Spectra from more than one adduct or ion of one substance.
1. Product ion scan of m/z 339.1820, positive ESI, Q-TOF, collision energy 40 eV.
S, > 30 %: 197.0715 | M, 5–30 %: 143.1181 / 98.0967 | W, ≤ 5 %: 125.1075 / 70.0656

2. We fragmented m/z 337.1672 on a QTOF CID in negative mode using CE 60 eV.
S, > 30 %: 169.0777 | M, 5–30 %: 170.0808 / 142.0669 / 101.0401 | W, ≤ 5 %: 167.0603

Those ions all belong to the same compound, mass 338.1747 from 339.1820 as [M+H]+; 338.1745 from 337.1672 as [M-H]-.
- Give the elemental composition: C19H22N4O2
- Which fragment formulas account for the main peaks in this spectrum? from the [M-H]- precursor, 169.0777 C11H9N2-
- Give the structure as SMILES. CCN1CCCC(NC(=O)Nc2ccnc(-c3ccccc3)c2)C1=O
